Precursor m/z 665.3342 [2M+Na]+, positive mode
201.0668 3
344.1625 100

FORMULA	C13H27N3O4S
SMILES	CCC(C)(CNC(=O)N1CCCN(S(C)(=O)=O)CC1)OC
NAME	4-methanesulfonyl-N-(2-methoxy-2-methylbutyl)-1,4-diazepane-1-carboxamide
INSTRUMENT	Bruker timsTOF Pro 2
COLLISION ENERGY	60 eV
CCS	238.7
